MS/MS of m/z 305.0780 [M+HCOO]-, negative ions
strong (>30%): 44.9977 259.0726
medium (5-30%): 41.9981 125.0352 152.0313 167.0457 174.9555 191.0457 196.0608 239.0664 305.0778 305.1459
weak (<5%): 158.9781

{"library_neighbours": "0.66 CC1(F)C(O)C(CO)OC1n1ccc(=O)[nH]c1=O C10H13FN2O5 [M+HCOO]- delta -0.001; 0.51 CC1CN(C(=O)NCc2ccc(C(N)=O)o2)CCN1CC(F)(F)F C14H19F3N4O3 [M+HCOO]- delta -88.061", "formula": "C10H13FN2O5", "precursor_ion": "C11H14FN2O7-", "diagnostic_ions": "41.9981 = cyanate", "smiles": "Cc1cn(C2OC(CO)C(O)C2F)c(=O)[nH]c1=O", "name": "Clevudine", "instrument": "Orbitrap ID-X", "collision_energy": "NCE 15/20/60 merged"}
